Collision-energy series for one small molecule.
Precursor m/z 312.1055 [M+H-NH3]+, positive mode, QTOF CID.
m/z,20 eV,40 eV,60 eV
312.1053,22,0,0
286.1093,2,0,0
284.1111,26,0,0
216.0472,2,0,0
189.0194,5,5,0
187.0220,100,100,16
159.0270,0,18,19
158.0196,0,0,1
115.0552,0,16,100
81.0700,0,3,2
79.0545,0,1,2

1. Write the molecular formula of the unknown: C18H20N2O2S
2. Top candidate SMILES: NC(=O)C1(CNC(=O)c2sccc2-c2ccccc2)CCCC1
3. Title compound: N-[(1-carbamoylcyclopentyl)methyl]-3-phenylthiophene-2-carboxamide
